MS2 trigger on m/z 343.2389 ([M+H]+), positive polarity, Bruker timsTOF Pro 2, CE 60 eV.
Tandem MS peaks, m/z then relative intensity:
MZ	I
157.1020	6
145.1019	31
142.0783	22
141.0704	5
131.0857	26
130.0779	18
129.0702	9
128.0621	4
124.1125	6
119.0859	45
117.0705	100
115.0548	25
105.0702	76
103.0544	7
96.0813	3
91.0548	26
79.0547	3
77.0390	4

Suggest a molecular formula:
C21H30N2O2
Functional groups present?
amide, tertiary amine, benzene ring, piperidine
Structure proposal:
Cc1ccc(C2(C(=O)NC3CCN(C4CC4)CC3)CCOCC2)cc1
